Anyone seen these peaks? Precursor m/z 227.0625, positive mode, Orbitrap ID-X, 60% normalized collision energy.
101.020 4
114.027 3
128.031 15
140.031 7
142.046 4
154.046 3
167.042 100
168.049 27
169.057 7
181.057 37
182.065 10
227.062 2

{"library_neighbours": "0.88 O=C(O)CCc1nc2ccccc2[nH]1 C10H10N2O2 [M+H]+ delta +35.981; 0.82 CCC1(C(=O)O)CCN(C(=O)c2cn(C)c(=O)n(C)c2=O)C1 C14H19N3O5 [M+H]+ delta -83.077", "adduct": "[M+H]+", "candidate_formulas": "C10H8F2N2O2 (-0.7 ppm), C5H14N4O2S2 (-2.6 ppm), C11H12FO2P (-3.0 ppm), C5H9ClF2N6 (+3.1 ppm), C7H15ClN2O2S (+4.2 ppm); 9 CHNOPSFCl formulas within 5 ppm", "formula": "C10H8F2N2O2", "fragments": "181.057 C9H7F2N2+; 168.049 C8H6F2N2+; 167.042 C8H5F2N2+", "neutral_losses": "CH2O2 (formic acid (or H2O + CO)) to 181.057; C2H4O2 (acetic acid) to 167.042", "smiles": "Cc1nc2cc(F)c(F)cc2n1CC(=O)O"}
